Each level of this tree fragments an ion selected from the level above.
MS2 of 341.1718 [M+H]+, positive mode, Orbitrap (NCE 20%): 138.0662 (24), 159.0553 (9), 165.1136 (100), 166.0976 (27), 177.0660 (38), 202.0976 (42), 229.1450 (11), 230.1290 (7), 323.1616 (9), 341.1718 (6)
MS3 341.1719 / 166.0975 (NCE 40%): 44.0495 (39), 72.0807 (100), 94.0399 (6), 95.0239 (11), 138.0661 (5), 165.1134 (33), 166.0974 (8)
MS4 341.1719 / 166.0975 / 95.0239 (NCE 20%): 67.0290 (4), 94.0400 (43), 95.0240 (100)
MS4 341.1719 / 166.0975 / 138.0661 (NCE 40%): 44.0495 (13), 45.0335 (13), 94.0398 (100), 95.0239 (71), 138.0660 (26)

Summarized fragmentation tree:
C17H21N6O2+, minus C9H9N3O gives C8H12N3O+, minus C4H9N gives C4H3N2O+
C17H21N6O2+, minus C9H9N3O gives C8H12N3O+, minus C2H4 gives C6H8N3O+
1. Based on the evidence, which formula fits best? C17H20N6O2
2. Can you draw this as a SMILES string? CCN(CCNC(=O)c1ccn[nH]1)C(=O)c1cc(C)cc2cn[nH]c12
